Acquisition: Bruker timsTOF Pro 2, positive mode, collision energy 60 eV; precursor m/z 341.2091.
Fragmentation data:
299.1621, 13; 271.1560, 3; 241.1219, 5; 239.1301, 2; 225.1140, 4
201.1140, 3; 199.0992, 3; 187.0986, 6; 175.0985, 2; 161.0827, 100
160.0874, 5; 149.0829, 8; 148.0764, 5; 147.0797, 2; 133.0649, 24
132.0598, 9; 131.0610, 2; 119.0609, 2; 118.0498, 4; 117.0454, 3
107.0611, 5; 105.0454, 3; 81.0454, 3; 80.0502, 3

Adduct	[M+H]+
Formula	C18H24N6O
Smiles	CC(C)n1cc(C2CN(c3ccnc4c3cnn4C)CC2CO)cn1
